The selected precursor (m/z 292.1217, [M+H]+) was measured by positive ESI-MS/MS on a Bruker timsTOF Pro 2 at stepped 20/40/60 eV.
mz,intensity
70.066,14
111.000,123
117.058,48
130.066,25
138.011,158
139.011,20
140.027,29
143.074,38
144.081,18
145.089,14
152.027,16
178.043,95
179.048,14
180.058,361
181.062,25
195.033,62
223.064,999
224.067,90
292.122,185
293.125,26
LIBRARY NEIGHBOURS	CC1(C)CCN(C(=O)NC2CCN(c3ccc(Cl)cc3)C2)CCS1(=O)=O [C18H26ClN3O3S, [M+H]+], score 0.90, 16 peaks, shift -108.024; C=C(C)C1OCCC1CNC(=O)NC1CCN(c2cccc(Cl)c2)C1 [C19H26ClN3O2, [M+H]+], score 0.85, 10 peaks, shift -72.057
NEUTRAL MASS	291.1138
FORMULA	C15H18ClN3O
SMILES	C=C1CN(C(=O)NC2CCN(c3ccc(Cl)cc3)C2)C1
